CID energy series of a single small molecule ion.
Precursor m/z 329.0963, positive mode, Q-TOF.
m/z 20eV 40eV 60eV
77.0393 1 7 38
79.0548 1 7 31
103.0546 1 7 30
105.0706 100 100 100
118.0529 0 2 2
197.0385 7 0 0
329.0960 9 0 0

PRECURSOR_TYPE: [M+H]+. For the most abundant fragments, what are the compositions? 105.0706 C8H9+; 103.0546 C8H7+; 79.0548 C6H7+; 77.0393 C6H5+. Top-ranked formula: C17H16N2O3S. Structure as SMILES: CC(c1ccccc1)c1nc(-c2ccc(S(C)(=O)=O)cc2)no1.
